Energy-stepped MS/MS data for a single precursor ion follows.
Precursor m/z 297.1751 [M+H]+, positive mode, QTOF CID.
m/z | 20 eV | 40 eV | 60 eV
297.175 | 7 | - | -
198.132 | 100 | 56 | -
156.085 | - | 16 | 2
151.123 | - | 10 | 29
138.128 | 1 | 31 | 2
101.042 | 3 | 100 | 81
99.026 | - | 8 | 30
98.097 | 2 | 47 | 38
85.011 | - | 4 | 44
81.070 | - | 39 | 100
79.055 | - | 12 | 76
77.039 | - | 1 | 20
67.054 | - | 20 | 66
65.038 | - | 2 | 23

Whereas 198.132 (C11H20NS+) is the most intense fragment under gentle conditions, 81.070 (C6H9+) prevails under harsh ones.
FRAGMENTS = 198.132 C11H20NS+; 156.085 C8H14NS+; 138.128 C9H16N+; 101.042 C5H9S+; 99.026 C5H7S+; 98.097 C6H12N+; 85.011 C4H5S+; 81.070 C6H9+
FORMULA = C14H24N4OS
SMILES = C1(NC2CCSCC2)CCCCC1n1cc(CO)nn1
